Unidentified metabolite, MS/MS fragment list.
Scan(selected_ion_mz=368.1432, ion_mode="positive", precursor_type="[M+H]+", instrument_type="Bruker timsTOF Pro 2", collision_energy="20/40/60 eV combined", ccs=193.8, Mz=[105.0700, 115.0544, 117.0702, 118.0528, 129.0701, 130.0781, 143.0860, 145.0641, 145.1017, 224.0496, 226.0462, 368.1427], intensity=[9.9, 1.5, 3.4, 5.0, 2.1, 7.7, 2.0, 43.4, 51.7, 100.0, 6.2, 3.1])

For [M+H]+ the neutral molecule weighs 368.1432 - 1.0073 = 367.1359.
Candidates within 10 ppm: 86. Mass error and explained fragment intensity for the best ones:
C18H15F2N7 +0.6 ppm, 100%
C11H23FN7O2PS +1.0 ppm, 100%
C20H21N3O2S +1.3 ppm, 97%
C12H17N9O5 +1.8 ppm, 100%
C17H22FN3O3S -1.8 ppm, 100%
Tie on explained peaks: C20H21N3O2S vs C18H15F2N7. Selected C20H21N3O2S at +1.3 ppm, RDBE 12.
Which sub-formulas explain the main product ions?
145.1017 C11H13+, loss of C9H9N3O2S
130.0781 C10H10+, loss of C10H12N3O2S
117.0702 C9H9+, loss of C11H13N3O2S
105.0700 C8H9+, loss of C12H13N3O2S
Rough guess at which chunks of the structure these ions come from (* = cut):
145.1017 *C1CCCc2ccc(C)cc21
130.0781 *c1ccc2c(c1)C(*)CCC2
117.0702 *CCc1ccc(C)cc1*
105.0700 *Cc1ccc(C)cc1*
Everything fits Cc1ccc2c(c1)C(Nc1ncnc3ccc(S(C)(=O)=O)cc13)CCC2, a C20H21N3O2S molecule.
